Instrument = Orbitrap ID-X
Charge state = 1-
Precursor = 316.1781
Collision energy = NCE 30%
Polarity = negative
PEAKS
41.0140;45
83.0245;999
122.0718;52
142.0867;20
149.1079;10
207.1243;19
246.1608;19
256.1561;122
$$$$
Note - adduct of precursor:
[M-H]-
Exact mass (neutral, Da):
317.1852
Deduce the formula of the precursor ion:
C16H22N5O2-
Formula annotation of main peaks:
256.1561 C14H18N5-, 122.0718 C6H8N3-, 83.0245 C3H3N2O-, 41.0140 CHN2-
Can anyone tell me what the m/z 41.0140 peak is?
CHN2-
Which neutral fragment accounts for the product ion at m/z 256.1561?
C2H4O2
Deduce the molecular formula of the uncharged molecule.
C16H23N5O2
Number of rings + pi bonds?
8
List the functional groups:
amide; pyrazole
Report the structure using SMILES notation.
Cc1nc(C(C)(C)NC(=O)c2cc(C3CCCCC3)[nH]n2)no1
